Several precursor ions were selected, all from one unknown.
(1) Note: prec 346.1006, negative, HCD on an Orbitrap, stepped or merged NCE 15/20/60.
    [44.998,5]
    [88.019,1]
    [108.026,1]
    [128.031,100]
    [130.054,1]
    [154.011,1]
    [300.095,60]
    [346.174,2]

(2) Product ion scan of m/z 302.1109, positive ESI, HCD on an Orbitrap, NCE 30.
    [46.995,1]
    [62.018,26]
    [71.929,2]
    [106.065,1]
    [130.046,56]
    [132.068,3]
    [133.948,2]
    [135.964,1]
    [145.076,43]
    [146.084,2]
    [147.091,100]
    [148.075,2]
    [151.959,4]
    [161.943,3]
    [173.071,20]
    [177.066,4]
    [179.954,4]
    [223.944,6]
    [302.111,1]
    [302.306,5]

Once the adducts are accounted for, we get 301.1024 from 346.1006 as [M+HCOO]-; 301.1036 from 302.1109 as [M+H]+.
Which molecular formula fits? C16H13F2N3O. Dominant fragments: from the [M+HCOO]- precursor, 300.095 C16H12F2N3O-, 128.031 C6H4F2N-. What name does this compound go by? 1-(3,4-difluorophenyl)-3-(1-methyl-1H-indol-3-yl)urea. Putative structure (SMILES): Cn1cc(NC(=O)Nc2ccc(F)c(F)c2)c2ccccc21.
